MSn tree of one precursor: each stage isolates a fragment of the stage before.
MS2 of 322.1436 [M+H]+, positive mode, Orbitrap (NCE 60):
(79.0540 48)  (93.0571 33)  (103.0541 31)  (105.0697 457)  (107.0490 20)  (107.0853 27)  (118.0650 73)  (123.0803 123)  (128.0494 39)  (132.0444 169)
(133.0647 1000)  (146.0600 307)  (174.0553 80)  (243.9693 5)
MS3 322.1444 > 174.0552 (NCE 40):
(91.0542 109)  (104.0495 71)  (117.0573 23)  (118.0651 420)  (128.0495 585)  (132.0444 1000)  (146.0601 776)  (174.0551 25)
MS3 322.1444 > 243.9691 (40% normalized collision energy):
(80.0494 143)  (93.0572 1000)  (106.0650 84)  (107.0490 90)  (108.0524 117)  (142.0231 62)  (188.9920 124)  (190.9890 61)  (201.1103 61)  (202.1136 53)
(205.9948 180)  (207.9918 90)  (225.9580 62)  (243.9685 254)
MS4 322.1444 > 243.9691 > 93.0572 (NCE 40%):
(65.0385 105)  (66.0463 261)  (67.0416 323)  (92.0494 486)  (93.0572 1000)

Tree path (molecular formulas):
C20H20NO3+ -(C10H12O)-> C10H8NO2+
{"formula": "C20H19NO3", "smiles": "Cc1ccc(C(=O)CC(C(=O)O)c2c[nH]c3ccccc23)c(C)c1", "name": "Auxinole"}
